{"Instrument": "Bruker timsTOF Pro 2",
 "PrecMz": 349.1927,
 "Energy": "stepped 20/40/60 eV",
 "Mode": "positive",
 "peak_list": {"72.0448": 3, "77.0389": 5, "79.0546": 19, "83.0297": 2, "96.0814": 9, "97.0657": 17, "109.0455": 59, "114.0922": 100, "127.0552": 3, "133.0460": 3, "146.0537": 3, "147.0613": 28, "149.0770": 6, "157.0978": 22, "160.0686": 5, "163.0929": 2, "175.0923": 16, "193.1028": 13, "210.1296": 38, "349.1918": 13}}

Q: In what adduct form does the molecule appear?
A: [M+H]+
Q: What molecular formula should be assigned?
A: C19H25FN2O3
Q: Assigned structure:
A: O=C(NC1CC2CCC1O2)NC1(Cc2ccc(F)cc2)CCOCC1
